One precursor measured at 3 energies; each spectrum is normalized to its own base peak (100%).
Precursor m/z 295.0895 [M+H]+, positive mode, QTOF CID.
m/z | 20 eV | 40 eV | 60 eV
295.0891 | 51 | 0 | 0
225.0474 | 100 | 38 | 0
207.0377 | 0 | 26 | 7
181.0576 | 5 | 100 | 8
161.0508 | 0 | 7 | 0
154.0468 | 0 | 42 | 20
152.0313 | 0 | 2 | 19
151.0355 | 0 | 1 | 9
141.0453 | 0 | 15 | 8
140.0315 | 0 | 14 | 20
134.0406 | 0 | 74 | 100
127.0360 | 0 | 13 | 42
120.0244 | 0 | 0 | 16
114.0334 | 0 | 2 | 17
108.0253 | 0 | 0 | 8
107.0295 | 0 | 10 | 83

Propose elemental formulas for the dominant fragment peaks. 225.0474 C10H7F2N2O2+; 207.0377 C10H5F2N2O+; 181.0576 C9H7F2N2+; 141.0453 C9H5N2+. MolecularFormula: C14H12F2N2O3. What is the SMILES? c1ccc(F)c(-c2n[nH]cc2C(=O)OC2CCOC2)c1F.
